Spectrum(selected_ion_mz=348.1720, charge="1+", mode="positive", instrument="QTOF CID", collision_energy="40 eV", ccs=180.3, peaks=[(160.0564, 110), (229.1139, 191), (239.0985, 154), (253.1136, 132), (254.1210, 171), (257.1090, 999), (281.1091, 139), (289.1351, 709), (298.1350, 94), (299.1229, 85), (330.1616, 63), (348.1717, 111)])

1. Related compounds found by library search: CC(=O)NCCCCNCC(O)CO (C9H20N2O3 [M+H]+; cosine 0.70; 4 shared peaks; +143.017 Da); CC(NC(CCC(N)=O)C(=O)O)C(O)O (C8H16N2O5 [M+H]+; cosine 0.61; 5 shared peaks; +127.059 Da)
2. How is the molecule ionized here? [M+H]+
3. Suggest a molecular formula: C18H22FN3O3
4. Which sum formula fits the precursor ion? C18H23FN3O3+
5. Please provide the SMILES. COCc1cc(N2CCCC(O)(CC(N)=O)C2)c2cc(F)ccc2n1
